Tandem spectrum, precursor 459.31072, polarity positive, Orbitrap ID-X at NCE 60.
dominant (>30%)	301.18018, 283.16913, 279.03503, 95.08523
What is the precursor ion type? [M+H-H2O]+
Top-ranked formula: C28H44O6
Key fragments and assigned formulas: 301.18018 C19H25O3+; 283.16913 C19H23O2+; 95.08523 C7H11+
Which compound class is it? Lipids and lipid-like molecules > Steroids and steroid derivatives > Bile acids, alcohols and derivatives
Detected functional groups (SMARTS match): ketone, alcohol, steroid-type tetracycle
Any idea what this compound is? Ergosta-7,24(28)-dien-6-one, 2,3,14,20,22-pentahydroxy-, (2beta,3beta,5beta,22R)-
Enter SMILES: C=C(CC(O)C(C)(O)C1CCC2(O)C3=CC(=O)C4CC(O)C(O)CC4(C)C3CCC12C)C(C)C
Organisms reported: Polyporus umbellatus
